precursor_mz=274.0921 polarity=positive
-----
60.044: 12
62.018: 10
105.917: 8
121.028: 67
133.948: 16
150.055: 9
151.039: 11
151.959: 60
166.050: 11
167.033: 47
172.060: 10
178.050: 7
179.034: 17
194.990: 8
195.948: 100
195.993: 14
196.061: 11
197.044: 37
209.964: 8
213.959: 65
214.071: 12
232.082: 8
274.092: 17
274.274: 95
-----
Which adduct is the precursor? [M+H-2H2O]+. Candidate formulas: C13H16FN5OS (0.0 ppm), C11H19NO9 (-0.1 ppm), C10H14F3N5O3 (+3.5 ppm), C16H15N5S (+3.7 ppm), C10H17F2N5O2S (-3.7 ppm); 21 CHNOPSFCl formulas within 5 ppm. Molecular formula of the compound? C11H19NO9. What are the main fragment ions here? 197.044 C9H9O5+, 167.033 C8H7O4+, 60.044 C2H6NO+. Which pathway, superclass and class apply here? Carbohydrates / Aminosugars and aminoglycosides. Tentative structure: CC(=O)NC1C(O)CC(O)(C(=O)O)OC1C(O)C(O)CO. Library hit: N-acetylneuraminic acid. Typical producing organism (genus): Homo. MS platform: Orbitrap ID-X. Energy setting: NCE 20.
